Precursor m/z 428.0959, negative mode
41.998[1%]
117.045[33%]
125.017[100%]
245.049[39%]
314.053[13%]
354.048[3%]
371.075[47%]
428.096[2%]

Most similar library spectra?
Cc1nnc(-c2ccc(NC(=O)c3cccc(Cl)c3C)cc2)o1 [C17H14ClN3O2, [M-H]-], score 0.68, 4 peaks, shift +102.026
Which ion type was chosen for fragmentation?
[M-H]-
Suggest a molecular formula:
C18H19N7O2S2
Annotate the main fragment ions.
371.075 C16H15N6OS2-; 314.053 C14H12N5S2-; 245.049 C11H9N4OS-; 125.017 C5H5N2S-
Give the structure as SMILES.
CNC(=O)NC(=O)CSc1nnc(CSc2ccc(C)nn2)n1-c1ccccc1
Instrument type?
Orbitrap ID-X
Energy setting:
20% (normalized)
